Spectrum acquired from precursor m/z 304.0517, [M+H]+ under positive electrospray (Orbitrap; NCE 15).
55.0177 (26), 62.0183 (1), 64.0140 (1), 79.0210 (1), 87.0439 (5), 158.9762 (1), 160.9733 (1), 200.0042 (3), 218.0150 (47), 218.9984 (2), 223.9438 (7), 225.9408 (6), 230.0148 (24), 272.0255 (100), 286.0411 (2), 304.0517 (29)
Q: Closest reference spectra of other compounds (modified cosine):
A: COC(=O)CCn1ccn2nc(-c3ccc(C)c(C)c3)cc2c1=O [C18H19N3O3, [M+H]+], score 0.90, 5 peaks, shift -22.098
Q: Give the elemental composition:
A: C11H14ClN3O3S
Q: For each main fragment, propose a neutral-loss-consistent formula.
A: 272.0255 C10H11ClN3O2S+, 230.0148 C8H9ClN3OS+, 223.9438 C8HClN2O2S+, 218.0150 C7H9ClN3OS+, 200.0042 C7H7ClN3S+, 87.0439 C4H7O2+, 55.0177 C3H3O+
Q: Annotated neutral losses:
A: CH4O (methanol) to 272.0255
Q: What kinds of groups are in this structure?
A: ester; amide; methoxy; thioether; pyrimidine; aryl chloride
Q: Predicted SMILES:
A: n1c(SCC)ncc(Cl)c1C(=O)NCCC(=O)OC
